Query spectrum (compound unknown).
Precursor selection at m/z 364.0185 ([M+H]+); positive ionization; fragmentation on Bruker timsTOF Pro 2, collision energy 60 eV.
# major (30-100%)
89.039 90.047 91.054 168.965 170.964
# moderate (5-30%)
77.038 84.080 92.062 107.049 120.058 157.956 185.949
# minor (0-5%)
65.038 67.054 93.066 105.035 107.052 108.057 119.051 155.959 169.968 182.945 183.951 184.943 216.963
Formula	C13H18BrNO4S
Smiles	COc1cc(C)c(Br)cc1S(=O)(=O)NCC1CCCO1
